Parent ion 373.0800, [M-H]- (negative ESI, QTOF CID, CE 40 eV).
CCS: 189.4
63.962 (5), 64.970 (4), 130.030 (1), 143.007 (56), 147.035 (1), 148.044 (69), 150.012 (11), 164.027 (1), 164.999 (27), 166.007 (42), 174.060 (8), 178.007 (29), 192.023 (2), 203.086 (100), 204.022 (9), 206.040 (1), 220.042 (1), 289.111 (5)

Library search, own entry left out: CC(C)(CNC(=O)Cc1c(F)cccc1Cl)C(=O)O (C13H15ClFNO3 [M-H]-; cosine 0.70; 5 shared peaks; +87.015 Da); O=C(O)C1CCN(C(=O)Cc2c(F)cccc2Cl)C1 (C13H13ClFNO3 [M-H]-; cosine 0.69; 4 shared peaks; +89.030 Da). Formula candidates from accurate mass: C9H11F5N8O3 (-0.4 ppm), C16H20ClFN2O3S (+1.5 ppm), C17H13ClF2N6 (+3.9 ppm), C15H17F3N4S2 (+7.0 ppm), C11H18ClF3N6OS (-8.2 ppm); 158 CHNOPSFCl formulas within 10 ppm. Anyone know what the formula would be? C16H20ClFN2O3S. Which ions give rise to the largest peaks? 166.007 C8H5ClNO-; 148.044 C5H10NO2S-; 143.007 C7H5ClF-. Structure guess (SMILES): O=C(Cc1c(F)cccc1Cl)N1CC(S(=O)(=O)NC2CCCC2)C1.
